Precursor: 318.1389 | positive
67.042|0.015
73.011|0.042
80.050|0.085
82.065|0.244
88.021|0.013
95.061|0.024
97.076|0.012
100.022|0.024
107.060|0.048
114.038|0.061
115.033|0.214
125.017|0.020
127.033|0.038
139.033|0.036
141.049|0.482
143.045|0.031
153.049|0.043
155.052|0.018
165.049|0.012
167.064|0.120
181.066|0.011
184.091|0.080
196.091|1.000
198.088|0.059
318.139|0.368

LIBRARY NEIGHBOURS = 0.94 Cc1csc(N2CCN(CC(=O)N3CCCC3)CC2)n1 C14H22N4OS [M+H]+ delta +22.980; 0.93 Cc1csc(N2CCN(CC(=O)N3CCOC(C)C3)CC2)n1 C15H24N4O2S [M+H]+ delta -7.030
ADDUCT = [M+H]+
NEUTRAL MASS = 317.1310
FORMULA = C15H19N5OS
PRECURSOR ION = C15H20N5OS+
FRAGMENTS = 196.091 C9H14N3S+, 141.049 C6H9N2S+, 82.065 C5H8N+
SMILES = Cc1csc(N2CCN(CC(=O)Nc3ccncc3)CC2)n1
INSTRUMENT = Bruker timsTOF Pro 2
COLLISION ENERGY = stepped 20/40/60 eV
CCS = 182.1
